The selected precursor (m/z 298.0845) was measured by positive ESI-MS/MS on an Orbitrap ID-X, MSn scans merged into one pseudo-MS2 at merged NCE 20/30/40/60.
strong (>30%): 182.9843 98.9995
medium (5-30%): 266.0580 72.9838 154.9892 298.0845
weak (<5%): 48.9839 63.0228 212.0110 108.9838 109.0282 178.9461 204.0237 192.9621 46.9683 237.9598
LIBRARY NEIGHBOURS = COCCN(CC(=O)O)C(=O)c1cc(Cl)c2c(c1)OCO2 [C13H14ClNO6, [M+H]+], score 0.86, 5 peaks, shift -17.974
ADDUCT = [M+H]+
NEUTRAL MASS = 297.0768
CANDIDATE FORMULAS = C14H16ClNO4 (+1.5 ppm), C12H18ClF2NOS (+2.2 ppm), C11H18F2NO2PS (+2.8 ppm), C12H12FN3O5 (+3.8 ppm), C10H14F3N3O2S (+4.5 ppm); 23 CHNOPSFCl formulas within 5 ppm
FORMULA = C14H16ClNO4
FRAGMENTS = 266.0580 C13H13ClNO3+, 182.9843 C8H4ClO3+, 154.9892 C7H4ClO2+
GROUPS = carboxylic acid, amide, methoxy, benzene ring, piperidine, aryl chloride
SMILES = COC1CCN(C(=O)c2ccc(C(=O)O)cc2Cl)CC1
